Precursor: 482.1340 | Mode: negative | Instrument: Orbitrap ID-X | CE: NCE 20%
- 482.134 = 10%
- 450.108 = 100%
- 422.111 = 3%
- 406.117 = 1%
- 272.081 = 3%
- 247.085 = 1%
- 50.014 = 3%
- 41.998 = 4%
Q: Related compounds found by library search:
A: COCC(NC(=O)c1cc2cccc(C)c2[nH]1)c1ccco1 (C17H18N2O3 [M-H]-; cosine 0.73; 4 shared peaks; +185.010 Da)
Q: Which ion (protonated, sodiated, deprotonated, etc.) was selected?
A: [M-H]-
Q: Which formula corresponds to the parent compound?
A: C27H21N3O6
Q: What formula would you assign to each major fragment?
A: 450.108 C26H16N3O5-; 272.081 C17H10N3O-; 41.998 CNO-
Q: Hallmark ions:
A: 41.998 = cyanate
Q: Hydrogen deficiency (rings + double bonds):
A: 19
Q: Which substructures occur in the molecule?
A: ester; amide; methoxy; benzene ring
Q: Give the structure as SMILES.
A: c1cc(C(=O)OC)cc(NC(=O)c2c(-c3ccccc3)c(-c3ccccc3)n[nH]c2=O)c1C(=O)OC
